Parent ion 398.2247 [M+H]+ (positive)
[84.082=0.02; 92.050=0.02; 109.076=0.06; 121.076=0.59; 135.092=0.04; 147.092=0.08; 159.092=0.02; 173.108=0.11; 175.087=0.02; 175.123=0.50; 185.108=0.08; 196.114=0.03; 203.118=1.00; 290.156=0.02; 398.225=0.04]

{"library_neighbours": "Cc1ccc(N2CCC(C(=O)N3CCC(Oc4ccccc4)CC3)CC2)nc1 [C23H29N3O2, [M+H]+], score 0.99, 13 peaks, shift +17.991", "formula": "C23H28FN3O2", "precursor_ion": "C23H29FN3O2+", "fragments": "203.118 C12H15N2O+, 175.123 C11H15N2+, 173.108 C11H13N2+, 135.092 C8H11N2+, 121.076 C7H9N2+, 109.076 C6H9N2+", "diagnostic_ions": "84.082 = tetrahydropyridinium (piperidine type)", "smiles": "c1(C)ccc(N2CCC(C(=O)N3CCC(Oc4ccc(F)cc4)CC3)CC2)nc1", "instrument": "Bruker timsTOF Pro 2", "collision_energy": "40 eV", "ccs": "203.0"}
